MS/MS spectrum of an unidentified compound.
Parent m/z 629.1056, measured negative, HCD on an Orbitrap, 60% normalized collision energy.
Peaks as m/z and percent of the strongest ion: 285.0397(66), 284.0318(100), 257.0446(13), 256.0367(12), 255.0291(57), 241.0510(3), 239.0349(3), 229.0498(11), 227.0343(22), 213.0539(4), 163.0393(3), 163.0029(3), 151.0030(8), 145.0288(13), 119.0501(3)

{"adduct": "[M+Cl]-", "formula": "C30H26O13", "smiles": "O=C(C=Cc1ccc(O)cc1)OCC1OC(Oc2c(-c3ccc(O)cc3)oc3cc(O)cc(O)c3c2=O)C(O)C(O)C1O", "name": "Tiliroside", "reported_from": "Quercus ilex, Phlomoides spectabilis, Pteridium aquilinum, Platanus orientalis and 42 more"}
